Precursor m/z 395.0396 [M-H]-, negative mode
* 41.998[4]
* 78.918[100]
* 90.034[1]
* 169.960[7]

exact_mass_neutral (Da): 396.0473. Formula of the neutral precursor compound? C20H17BrN2O2. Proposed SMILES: c1(C(O)(C(=O)NNc2ccccc2Br)c2ccccc2)ccccc1. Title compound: N'-(2-bromophenyl)-2-hydroxy-2,2-diphenylacetohydrazide. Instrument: Orbitrap ID-X. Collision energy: NCE 60.
